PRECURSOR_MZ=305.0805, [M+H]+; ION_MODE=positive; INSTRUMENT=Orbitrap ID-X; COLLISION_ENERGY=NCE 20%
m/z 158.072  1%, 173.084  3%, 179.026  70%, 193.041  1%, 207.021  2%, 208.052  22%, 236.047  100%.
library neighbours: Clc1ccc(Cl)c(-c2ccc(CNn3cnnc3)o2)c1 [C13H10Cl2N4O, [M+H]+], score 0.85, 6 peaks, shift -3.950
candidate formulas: C11H22ClFO2S2 (-0.5 ppm), C11H16N2O6S (+1.0 ppm), C14H13ClN4O2 (+1.7 ppm), C12H14F6S (+3.9 ppm); 37 CHNOPSFCl formulas within 5 ppm
formula: C14H13ClN4O2
groups: methoxy; benzene ring; furan; aryl chloride
smiles: c1(-c2ccc(CNn3cnnc3)o2)ccc(OC)c(Cl)c1
